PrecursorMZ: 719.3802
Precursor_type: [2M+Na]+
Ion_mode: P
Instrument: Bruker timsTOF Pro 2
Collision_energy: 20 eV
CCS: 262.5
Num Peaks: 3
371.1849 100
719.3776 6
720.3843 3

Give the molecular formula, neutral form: C21H24N4O.
